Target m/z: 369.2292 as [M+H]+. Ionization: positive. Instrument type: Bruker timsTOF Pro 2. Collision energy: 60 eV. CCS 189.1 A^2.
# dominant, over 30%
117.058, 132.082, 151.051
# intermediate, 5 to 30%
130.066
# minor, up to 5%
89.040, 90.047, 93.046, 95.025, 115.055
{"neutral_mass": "368.2212", "precursor_ion": "C21H29N4O2+", "fragments": "151.051 C7H7N2O2+; 132.082 C9H10N+; 117.058 C8H7N+", "formula": "C21H28N4O2", "rdbe": "10", "groups": "amide, pyridine, pyrazole", "smiles": "CCC(CC)N(C(=O)c1cc2n(n1)CCCO2)C1CCCc2cccnc21", "name": "N-(pentan-3-yl)-N-(5,6,7,8-tetrahydroquinolin-8-yl)-5H,6H,7H-pyrazolo[3,2-b][1,3]oxazine-2-carboxamide"}
